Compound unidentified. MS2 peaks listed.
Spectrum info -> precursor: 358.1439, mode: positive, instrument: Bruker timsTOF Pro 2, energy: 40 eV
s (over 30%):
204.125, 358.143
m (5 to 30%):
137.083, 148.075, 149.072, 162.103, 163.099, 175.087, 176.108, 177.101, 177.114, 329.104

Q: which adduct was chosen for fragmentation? [M+H]+. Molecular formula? C18H20ClN5O. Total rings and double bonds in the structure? 11. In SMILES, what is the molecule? CCCc1cc(N2CCOC(c3cccc(Cl)c3)C2)n2ncnc2n1.
